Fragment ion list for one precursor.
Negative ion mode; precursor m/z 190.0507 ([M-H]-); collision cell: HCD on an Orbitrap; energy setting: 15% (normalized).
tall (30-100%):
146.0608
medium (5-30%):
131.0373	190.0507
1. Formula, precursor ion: C10H8NO3-
2. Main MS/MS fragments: 146.0608 C9H8NO-, 131.0373 C8H5NO-
3. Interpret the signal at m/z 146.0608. C9H8NO-
4. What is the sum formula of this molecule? C10H9NO3
5. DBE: 7
6. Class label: Organoheterocyclic compounds > Indoles and derivatives
7. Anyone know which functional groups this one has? carboxylic acid, methoxy, benzene ring, indole
8. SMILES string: COc1ccc2cc(C(=O)O)[nH]c2c1
